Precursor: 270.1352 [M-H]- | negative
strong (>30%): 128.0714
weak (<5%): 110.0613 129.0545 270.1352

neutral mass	271.1420
formula	C13H21NO5
fragments	128.0714 C6H10NO2-; 110.0613 C6H8NO-
groups	carboxylic acid; amide
name	4-{[(oxan-2-yl)formamido]methyl}oxane-4-carboxylic acid
smiles	O=C(NCC1(C(=O)O)CCOCC1)C1CCCCO1
instrument	Bruker timsTOF Pro 2
collision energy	40 eV
ccs	166.1
